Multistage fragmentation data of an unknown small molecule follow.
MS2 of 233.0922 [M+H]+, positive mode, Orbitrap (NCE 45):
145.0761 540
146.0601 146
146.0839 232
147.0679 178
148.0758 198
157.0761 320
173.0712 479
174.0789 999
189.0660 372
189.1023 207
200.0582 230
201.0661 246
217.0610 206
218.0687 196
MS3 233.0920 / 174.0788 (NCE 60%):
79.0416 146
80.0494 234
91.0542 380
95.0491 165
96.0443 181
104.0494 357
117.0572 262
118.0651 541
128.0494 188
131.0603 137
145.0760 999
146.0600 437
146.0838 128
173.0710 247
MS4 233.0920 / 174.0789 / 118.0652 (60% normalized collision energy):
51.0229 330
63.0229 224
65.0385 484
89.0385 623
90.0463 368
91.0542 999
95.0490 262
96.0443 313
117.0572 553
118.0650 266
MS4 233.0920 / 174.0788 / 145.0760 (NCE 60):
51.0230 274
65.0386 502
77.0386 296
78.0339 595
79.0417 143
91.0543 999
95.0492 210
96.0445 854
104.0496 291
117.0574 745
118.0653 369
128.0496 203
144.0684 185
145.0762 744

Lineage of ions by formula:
C12H13N2O3+, minus C2H3O2 gives C10H10N2O+, minus CHO gives C9H9N2+
What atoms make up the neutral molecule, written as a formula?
C12H12N2O3
2D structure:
c1(C)c(C(=O)O)cnn1-c1ccccc1OC
